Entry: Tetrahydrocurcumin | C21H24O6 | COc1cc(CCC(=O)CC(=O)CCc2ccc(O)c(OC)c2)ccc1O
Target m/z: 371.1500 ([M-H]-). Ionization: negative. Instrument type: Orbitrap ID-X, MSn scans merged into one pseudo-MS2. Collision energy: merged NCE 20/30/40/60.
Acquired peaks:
41.003 : 8 [C2HO-]; 57.034 : 100 [C3H5O-]; 99.045 : 81 [C5H7O2-]; 108.021 : 7 [C6H4O2-]; 135.045 : 31 [C8H7O2-]; 177.055 : 22 [C10H9O3-]; 178.063 : 34 [C10H10O3-]; 193.086 : 25 [C11H13O3-]; 214.123 : 53; 235.097 : 78 [C13H15O4-]; 252.077 : 8; 269.103 : 9; 371.148 : 38 [C21H23O6-]
